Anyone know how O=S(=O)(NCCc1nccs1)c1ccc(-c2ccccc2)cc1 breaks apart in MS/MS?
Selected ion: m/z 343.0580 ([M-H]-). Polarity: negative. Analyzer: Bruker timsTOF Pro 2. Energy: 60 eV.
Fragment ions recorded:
[
66.0349, 4
70.9849, 11 <C2HNS->
79.9811, 4 <H2NO2S->
96.9994, 5 <C4H3NS->
98.0072, 100 <C4H4NS->
168.0812, 10
]
